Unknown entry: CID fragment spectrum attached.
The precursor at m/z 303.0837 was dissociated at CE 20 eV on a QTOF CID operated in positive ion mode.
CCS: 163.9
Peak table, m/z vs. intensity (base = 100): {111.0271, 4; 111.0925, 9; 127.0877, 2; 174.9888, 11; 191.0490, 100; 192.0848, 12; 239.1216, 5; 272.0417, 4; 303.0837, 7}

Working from [M+H]+: M = 303.0837 - 1.0073 = 302.0764 Da.
Entry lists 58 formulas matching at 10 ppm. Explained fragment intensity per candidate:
C10H12F2N6OS +1.0 ppm, 97%
C12H18N2O3S2 +1.8 ppm, 100%
C9H14ClF3N4O2 +2.3 ppm, 94%
C9H16F2N2O5S +5.4 ppm, 100%
Tie-break: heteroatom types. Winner C12H18N2O3S2 (+1.8 ppm, RDBE 5); runner-up C9H16F2N2O5S needs more element kinds.
How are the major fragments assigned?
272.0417 C11H14NO3S2+, loss of methylamine (CH5N)
191.0490 C6H11N2O3S+, loss of C6H8S
174.9888 C6H7O2S2+, loss of C6H12N2O
111.0925 C6H11N2+, loss of C6H8O3S2
111.0271 C6H7S+, loss of C6H12N2O3S
Here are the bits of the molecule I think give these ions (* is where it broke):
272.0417 *C(=O)C1CCN(S(=O)(=O)c2sc(C)cc2C)C1
191.0490 *S(=O)(=O)N1CCC(C(=O)NC)C1
174.9888 *S(=O)(=O)c1sc(C)cc1C
111.0271 *c1sc(C)cc1C
With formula C12H18N2O3S2, the structure that explains the spectrum is CNC(=O)C1CCN(S(=O)(=O)c2sc(C)cc2C)C1.
